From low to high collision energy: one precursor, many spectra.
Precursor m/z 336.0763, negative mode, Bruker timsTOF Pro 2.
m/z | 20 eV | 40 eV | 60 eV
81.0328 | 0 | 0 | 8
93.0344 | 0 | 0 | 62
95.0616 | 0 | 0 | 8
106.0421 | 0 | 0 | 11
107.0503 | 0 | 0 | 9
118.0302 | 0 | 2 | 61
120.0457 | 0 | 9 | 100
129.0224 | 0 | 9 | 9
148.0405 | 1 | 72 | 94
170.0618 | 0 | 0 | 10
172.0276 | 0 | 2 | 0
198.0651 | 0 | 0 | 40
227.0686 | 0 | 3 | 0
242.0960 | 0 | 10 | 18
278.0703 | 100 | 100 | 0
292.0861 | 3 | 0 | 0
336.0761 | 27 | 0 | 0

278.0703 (C13H13ClN3O2-) rules the low-energy spectrum, and 120.0457 (C7H6NO-) rules the high-energy one.
Adduct	[M-H]-
Formula	C15H16ClN3O4
Smiles	c1(Cl)c(C(=O)NCc2cccc(OCC(=O)O)c2)nn(C)c1C
Name	2-(3-{[(4-chloro-1,5-dimethyl-1H-pyrazol-3-yl)formamido]methyl}phenoxy)acetic acid
